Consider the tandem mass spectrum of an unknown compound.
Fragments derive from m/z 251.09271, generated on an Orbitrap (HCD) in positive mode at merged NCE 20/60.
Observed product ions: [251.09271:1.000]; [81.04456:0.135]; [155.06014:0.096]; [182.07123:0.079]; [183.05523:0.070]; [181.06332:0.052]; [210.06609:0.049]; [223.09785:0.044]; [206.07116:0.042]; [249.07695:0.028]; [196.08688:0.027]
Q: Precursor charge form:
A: [M+H]+
Q: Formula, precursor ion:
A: C14H11N4O+
Q: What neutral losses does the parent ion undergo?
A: CO (carbon monoxide) to 223.09785, C2H3N (acetonitrile) to 210.06609
Q: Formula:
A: C14H10N4O
Q: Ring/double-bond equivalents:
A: 12
Q: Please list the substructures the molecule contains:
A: nitrile, pyridine, imidazole
Q: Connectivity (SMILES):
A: Cc1[nH]c(=O)c(C#N)cc1-c1ccc2nccn2c1
Q: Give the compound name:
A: Olprinone
